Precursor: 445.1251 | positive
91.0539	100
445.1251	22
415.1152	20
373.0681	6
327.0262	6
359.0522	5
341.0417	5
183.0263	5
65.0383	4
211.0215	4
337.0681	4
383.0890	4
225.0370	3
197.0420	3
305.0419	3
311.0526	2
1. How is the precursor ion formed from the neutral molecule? [M+H]+
2. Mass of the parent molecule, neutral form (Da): 444.1177
3. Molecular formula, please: C22H24N2O4S2
4. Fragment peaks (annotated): 415.1152 C21H23N2O3S2+, 373.0681 C18H17N2O3S2+, 359.0522 C17H15N2O3S2+, 341.0417 C17H13N2O2S2+, 337.0681 C15H17N2O3S2+, 327.0262 C16H11N2O2S2+, 91.0539 C7H7+, 65.0383 C5H5+
5. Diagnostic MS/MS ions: 91.0539 = benzyl/tropylium
6. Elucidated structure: c1(=O)c2c3c(sc2nc(SCC(=O)OC)n1Cc1ccccc1)COC(C)(CC)C3
7. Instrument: Orbitrap ID-X
8. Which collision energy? merged NCE 20/30/60
